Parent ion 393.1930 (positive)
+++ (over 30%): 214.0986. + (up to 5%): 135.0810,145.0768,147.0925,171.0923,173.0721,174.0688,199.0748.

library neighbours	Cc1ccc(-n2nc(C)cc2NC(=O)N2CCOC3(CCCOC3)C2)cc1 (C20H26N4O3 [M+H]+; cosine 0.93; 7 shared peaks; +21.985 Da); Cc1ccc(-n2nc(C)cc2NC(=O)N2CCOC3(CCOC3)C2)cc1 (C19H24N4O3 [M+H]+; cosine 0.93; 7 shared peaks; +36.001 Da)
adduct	[M+H]+
candidate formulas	C15H30F2O9 (-0.2 ppm), C22H24N4O3 (+2.3 ppm), C20H23F3N4O (+8.5 ppm); 91 CHNOPSFCl formulas within 10 ppm
formula	C22H24N4O3
name	N'-[2-(2-methoxyphenyl)ethyl]-N-[3-methyl-1-(4-methylphenyl)-1H-pyrazol-5-yl]ethanediamide
smiles	COc1ccccc1CCNC(=O)C(=O)Nc1cc(C)nn1-c1ccc(C)cc1
instrument	Bruker timsTOF Pro 2
collision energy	40 eV
ccs	204.7
